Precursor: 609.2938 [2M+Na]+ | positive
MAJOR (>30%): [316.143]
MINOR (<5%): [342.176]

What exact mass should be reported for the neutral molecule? 293.1528
Give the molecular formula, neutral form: C18H19N3O
Precursor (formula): C36H38N6NaO2+
Rings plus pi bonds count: 11
Which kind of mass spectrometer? Bruker timsTOF Pro 2
CE: 20 eV
Collision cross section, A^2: 221.2
